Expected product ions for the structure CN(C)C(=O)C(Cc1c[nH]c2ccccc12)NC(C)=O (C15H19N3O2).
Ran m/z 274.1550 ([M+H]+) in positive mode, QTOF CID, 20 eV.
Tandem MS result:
159.091  100%, 169.073  16%, 187.085  28%,
188.069  30%, 201.104  98%, 201.113  21%,
202.102  15%, 229.097  50%
Collision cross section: 159.0
